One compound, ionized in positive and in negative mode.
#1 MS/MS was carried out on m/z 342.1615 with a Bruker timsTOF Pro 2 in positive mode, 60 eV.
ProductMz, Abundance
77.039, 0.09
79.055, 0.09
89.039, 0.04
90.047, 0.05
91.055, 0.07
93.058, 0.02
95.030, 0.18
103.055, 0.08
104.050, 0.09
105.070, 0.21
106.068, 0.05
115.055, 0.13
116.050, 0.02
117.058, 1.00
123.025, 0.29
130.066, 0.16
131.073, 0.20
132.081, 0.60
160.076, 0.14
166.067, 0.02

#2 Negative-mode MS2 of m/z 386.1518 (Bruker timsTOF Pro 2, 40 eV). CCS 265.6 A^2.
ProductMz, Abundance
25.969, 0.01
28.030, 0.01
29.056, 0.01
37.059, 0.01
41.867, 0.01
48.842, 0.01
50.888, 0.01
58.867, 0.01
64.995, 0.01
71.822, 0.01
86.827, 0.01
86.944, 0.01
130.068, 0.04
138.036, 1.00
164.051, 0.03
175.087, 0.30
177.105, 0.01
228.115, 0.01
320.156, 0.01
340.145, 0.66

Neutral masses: 341.1542 from 342.1615 as [M+H]+, 341.1536 from 386.1518 as [M+HCOO]-.
1. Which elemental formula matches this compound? C19H20FN3O2
2. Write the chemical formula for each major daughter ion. from the [M+H]+ precursor, 131.073 C9H9N+; 123.025 C7H4FO+; 104.050 C7H6N+; 103.055 C8H7+; 95.030 C6H4F+
3. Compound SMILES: O=C(NCCNC(=O)c1ccc(F)cc1)c1ccc(C2CC2)nc1C
